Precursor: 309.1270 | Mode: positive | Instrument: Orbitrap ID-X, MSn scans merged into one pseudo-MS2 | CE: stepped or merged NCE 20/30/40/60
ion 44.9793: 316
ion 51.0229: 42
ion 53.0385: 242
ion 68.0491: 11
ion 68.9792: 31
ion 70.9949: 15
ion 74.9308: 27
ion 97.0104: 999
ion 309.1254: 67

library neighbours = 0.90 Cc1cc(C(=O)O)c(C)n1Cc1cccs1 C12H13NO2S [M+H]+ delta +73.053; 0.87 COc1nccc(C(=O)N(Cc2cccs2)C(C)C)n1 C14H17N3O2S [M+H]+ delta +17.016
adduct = [M+H]+
formula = C15H20N2O3S
fragments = 97.0104 C5H5S+
smiles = COCCN(Cc1ccsc1)C(=O)Cc1c(C)noc1C
